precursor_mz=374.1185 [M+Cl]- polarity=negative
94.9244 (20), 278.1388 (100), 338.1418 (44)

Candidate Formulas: C18H26FNS2 (+0.1 ppm), C14H23F2NO6 (-0.7 ppm), C18H18FN5O (-1.3 ppm), C14H27Cl2N3O2 (+3.1 ppm), C15H19F2N5O2 (-4.7 ppm); 20 CHNOPSFCl formulas within 5 ppm
Formula: C18H18FN5O
Precursor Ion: C18H18ClFN5O-
Neutral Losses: ClH (hydrogen chloride) to 338.1418
Groups: amide; benzene ring; pyrazole; aryl fluoride
Smiles: Cn1cc(-c2nn(C)cc2C(=O)Nc2ccc(F)c(C3CC3)c2)cn1
Instrument: Orbitrap ID-X
Collision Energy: NCE 20
